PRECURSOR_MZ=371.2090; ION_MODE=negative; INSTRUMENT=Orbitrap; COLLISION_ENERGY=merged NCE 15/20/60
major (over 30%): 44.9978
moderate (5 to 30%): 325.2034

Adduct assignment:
[M+HCOO]-
Candidate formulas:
C19H26N4O (+0.4 ppm), C9H24F2N10O (+1.6 ppm), C14H26F4N4 (+4.4 ppm), C17H31N2O2P (-4.7 ppm); 10 CHNOPSFCl formulas within 5 ppm
Empirical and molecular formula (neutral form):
C19H26N4O
Proposed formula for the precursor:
C20H27N4O3-
Peak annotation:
325.2034 C19H25N4O-
Which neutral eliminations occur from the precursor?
CH2O2 (formic acid from the adduct) to 325.2034
Can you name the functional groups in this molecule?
amide; secondary amine; benzene ring; pyrrolidine; imidazole
Which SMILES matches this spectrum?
CCc1cccc(CC(=O)NCC2CNCC2c2cncn2C)c1
